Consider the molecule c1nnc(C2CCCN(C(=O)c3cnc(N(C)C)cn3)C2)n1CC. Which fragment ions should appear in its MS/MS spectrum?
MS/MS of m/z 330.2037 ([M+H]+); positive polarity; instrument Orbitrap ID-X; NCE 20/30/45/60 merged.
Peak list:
Intense, above 30% of base peak: [95.0603 [C5H7N2+], 140.0819, 168.0768, 330.2034 [C16H24N7O+]]
Moderate, 5-30%: [80.0369 [C4H4N2+], 150.0663 [C7H8N3O+]]
Faint, below 5%: [42.0339 [C2H4N+], 164.1183 [C9H14N3+], 207.1241 [C10H15N4O+]]
